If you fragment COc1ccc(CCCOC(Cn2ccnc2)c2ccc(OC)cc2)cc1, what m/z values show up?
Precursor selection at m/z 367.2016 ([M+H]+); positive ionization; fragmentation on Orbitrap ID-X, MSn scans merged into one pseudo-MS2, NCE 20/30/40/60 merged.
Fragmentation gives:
m/e	RelativeIntensity	annotation
51.0230	12
52.0308	7
65.0386	29	C5H5+
77.0385	12	C6H5+
78.0464	54	C6H6+
91.0542	61	C7H7+
95.0491	13	C6H7O+
103.0542	23	C8H7+
105.0698	21	C8H9+
121.0647	100	C8H9O+
135.0804	17	C9H11O+
149.0961	22	C10H13O+
